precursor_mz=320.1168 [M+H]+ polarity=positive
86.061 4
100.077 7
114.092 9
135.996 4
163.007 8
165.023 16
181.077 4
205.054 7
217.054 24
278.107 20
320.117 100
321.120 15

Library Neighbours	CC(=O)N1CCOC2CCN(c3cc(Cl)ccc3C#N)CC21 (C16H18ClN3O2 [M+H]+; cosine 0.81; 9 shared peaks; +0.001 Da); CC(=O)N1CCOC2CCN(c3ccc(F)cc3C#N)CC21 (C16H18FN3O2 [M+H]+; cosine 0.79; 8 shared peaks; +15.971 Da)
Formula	C16H18ClN3O2
Fragments	278.107 C14H17ClN3O+; 217.054 C12H10ClN2+; 165.023 C8H6ClN2+
Diagnostic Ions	100.077 = methylene-morpholinium
Smiles	CC(=O)N1CCOC2CCN(c3ccc(C#N)c(Cl)c3)CC21
Instrument	Bruker timsTOF Pro 2
Collision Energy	stepped 20/40/60 eV
Ccs	174.7
